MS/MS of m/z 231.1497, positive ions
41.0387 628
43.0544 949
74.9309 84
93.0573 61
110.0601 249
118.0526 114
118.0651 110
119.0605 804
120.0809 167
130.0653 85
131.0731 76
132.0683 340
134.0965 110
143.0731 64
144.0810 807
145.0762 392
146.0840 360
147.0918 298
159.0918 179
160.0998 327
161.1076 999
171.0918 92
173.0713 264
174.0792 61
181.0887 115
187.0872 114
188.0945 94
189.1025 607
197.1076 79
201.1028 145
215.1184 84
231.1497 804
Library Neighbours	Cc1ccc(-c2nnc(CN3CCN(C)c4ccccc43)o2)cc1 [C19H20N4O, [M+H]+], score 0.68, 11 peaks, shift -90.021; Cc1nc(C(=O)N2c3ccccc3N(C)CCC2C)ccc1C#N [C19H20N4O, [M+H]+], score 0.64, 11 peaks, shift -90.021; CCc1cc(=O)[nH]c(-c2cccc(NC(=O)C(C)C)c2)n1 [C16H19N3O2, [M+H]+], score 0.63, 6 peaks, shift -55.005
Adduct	[M+H]+
Candidate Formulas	C14H18N2O (+2.2 ppm), C11H19FN2O2 (-2.7 ppm), C12H23O2P (-5.0 ppm)
Formula	C14H18N2O
Precursor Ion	C14H19N2O+
Smiles	CC(C)C(=O)c1c(C(C)C)nn2ccccc12
Name	ibudilast
Instrument	Orbitrap ID-X
Collision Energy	45% (normalized)
